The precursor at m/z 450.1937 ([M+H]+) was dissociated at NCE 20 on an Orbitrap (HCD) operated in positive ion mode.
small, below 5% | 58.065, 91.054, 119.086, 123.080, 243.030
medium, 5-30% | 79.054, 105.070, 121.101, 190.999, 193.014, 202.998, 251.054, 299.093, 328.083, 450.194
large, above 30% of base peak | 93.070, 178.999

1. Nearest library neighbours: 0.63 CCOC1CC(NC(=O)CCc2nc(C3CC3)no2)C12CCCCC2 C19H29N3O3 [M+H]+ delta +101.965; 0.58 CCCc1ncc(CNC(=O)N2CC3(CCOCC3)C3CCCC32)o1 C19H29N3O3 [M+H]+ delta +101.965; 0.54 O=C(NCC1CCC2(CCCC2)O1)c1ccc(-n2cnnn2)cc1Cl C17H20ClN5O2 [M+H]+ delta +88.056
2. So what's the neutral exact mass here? 449.1847
3. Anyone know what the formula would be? C27H31NOS2
4. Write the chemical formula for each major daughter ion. 328.083 C18H18NOS2+, 178.999 C9H7S2+, 121.101 C9H13+, 105.070 C8H9+, 93.070 C7H9+
5. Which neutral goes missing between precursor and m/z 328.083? C9H14
6. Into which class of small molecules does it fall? Organoheterocyclic compounds / Bi- and oligothiophenes
7. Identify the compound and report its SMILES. CCN(CC=CC#CC(C)(C)C)Cc1cccc(OCc2cc(-c3ccsc3)cs2)c1
